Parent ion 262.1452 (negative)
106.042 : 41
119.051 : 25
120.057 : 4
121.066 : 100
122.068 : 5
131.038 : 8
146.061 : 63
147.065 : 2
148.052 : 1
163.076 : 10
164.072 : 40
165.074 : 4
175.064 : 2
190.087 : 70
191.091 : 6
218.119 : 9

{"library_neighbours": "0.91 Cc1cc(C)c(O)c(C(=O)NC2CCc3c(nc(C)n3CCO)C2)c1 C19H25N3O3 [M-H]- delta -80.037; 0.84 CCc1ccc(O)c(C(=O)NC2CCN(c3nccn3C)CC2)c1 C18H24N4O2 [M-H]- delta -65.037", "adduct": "[M-H]-", "neutral_mass": "263.1521", "formula": "C15H21NO3", "smiles": "CCc1ccc(C(=O)NC2CC(O)C2(C)C)c(O)c1", "instrument": "Bruker timsTOF Pro 2", "collision_energy": "40 eV", "ccs": "168.2"}
